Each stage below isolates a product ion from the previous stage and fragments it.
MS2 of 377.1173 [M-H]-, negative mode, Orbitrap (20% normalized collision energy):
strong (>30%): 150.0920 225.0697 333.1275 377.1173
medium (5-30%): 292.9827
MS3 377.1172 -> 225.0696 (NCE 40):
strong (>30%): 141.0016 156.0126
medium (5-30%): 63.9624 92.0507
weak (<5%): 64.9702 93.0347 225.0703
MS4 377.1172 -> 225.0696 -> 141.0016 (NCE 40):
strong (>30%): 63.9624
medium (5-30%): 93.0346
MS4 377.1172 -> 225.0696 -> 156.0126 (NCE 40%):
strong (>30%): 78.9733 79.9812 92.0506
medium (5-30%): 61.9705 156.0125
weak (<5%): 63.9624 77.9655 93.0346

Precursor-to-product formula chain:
C18H21N2O5S- -(C8H8O3)-> C10H13N2O2S- -(C4H8N2)-> C6H5O2S-
C18H21N2O5S- -(C8H8O3)-> C10H13N2O2S- -(C4H7N)-> C6H6NO2S-
FORMULA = C18H22N2O5S
SMILES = CC1=C(C(=O)N2CCN(S(=O)(=O)c3ccc(C(=O)O)cc3)CC2)CCC1
